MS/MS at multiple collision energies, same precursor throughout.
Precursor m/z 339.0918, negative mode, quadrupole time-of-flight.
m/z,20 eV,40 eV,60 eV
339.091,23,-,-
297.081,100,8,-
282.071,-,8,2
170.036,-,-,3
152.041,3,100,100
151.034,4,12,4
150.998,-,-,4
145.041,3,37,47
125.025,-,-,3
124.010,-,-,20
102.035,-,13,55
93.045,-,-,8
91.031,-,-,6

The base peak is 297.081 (C15H13N4OS-) when the collision energy is low and 152.041 (C7H8N2S-) when it is high.
Adduct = [M-H]-
Fragments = 297.081 C15H13N4OS-, 152.041 C7H8N2S-, 151.034 C7H7N2S-, 145.041 C8H5N2O-, 124.010 C5H4N2S-, 102.035 C7H4N-
Formula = C17H16N4O2S
Smiles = Cc1nnc(-c2ccccc2C(=O)Nc2nc3c(s2)CCCC3)o1
